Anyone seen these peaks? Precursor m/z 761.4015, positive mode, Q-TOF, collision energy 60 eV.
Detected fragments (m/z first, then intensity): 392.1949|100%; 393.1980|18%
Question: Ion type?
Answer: [2M+Na]+
Question: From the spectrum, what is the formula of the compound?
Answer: C21H27N3O3
Question: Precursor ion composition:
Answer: C42H54N6NaO6+
